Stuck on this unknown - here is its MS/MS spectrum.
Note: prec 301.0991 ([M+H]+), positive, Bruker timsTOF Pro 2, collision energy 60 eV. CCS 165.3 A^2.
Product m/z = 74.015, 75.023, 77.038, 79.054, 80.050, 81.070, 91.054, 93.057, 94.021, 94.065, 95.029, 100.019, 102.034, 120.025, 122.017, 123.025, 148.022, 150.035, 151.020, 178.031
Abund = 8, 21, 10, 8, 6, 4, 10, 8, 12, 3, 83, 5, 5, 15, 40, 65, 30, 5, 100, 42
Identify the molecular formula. C16H13FN2O3
Annotation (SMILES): c1cc(F)cc2c1C(=O)N(Cc1noc3c1CCCC3)C2=O
